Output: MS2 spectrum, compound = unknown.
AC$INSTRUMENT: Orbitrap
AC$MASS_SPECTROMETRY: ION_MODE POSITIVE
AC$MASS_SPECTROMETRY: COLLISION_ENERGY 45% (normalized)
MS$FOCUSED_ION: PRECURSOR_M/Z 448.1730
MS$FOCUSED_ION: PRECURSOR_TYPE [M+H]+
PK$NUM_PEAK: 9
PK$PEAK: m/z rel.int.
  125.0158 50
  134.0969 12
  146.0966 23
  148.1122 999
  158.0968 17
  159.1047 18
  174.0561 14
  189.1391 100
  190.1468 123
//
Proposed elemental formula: C22H29N3O3S2. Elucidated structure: CCC(=O)N1CCc2sc(S(=O)(=O)N3CCN(c4cc(C)ccc4C)CC3)cc2C1. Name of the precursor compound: 1-(2-{[4-(2,5-DIMETHYLPHENYL)PIPERAZIN-1-YL]SULFONYL}-4H,5H,6H,7H-THIENO[3,2-C]PYRIDIN-5-YL)PROPAN-1-ONE.
